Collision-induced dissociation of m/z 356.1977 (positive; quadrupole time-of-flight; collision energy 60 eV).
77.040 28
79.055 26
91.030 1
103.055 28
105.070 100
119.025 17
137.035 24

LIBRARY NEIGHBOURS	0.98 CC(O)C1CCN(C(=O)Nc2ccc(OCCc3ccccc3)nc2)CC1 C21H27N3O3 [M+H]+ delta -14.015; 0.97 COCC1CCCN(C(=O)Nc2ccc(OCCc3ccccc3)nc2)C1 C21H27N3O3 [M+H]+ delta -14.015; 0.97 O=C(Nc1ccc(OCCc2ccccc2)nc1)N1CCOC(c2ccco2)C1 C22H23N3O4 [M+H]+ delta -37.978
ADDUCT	[M+H]+
CANDIDATE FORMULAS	C20H25N3O3 (+2.3 ppm), C18H27F2N3S (+3.0 ppm), C15H34ClN3S2 (+6.1 ppm), C20H28ClF2N (+7.3 ppm), C15H23F2N7O (-7.9 ppm); 43 CHNOPSFCl formulas within 10 ppm
FORMULA	C20H25N3O3
FRAGMENTS	137.035 C6H5N2O2+; 105.070 C8H9+; 103.055 C8H7+; 79.055 C6H7+; 77.040 C6H5+
GROUPS	urea; benzene ring; pyridine
SMILES	CC1CN(C(=O)Nc2ccc(OCCc3ccccc3)nc2)CCCO1
